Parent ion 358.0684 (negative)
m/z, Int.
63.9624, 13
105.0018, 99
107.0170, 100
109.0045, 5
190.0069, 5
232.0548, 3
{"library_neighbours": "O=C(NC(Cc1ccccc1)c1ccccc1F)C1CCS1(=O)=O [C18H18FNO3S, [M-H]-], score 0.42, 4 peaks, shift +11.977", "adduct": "[M-H]-", "neutral_mass": "359.0758", "candidate_formulas": "C16H19ClFNO3S (-0.4 ppm), C8H14F5N3O7 (+1.4 ppm), C11H22ClN3O4S2 (+4.6 ppm); 120 CHNOPSFCl formulas within 10 ppm", "formula": "C16H19ClFNO3S", "smiles": "CC(C)(C(=O)NC1CC1c1c(F)cccc1Cl)S(=O)(=O)C1CC1", "instrument": "Bruker timsTOF Pro 2", "collision_energy": "40 eV", "ccs": "180.8"}
